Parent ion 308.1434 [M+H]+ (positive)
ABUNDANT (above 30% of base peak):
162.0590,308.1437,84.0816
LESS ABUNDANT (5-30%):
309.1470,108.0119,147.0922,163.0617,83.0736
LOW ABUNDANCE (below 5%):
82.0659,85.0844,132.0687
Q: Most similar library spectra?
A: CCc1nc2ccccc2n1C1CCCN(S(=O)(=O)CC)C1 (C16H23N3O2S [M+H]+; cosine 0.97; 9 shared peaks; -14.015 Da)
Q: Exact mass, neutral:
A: 307.1354
Q: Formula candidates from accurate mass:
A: C15H21N3O2S (+2.2 ppm), C12H19F2N3O4 (+5.7 ppm), C7H17F4N7O2 (-6.1 ppm), C9H21ClF3N5O (-8.3 ppm); 30 CHNOPSFCl formulas within 10 ppm
Q: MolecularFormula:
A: C15H21N3O2S
Q: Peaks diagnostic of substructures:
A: 84.0816 = tetrahydropyridinium (piperidine type)
Q: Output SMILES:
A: CCc1nc2ccccc2n1C1CCCN(S(C)(=O)=O)C1
Q: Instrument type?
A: Bruker timsTOF Pro 2
Q: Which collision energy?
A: stepped 20/40/60 eV
Q: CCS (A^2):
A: 170.3
